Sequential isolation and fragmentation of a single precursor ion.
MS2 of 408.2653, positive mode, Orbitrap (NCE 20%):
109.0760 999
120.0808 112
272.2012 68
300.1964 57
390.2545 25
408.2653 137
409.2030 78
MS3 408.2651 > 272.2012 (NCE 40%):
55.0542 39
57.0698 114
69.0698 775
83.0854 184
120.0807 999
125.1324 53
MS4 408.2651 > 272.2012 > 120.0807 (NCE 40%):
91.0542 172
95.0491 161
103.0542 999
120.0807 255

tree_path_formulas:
C25H34N3O2+ -(C7H8N2O)-> C18H26NO+ -(C10H16O)-> C8H10N+
Ion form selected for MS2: [M+H]+
Provide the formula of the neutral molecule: C25H33N3O2
Structure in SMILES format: CC(C)C1CCC(C(=O)NC(Cc2ccccc2)C(=O)NCc2ccccn2)CC1
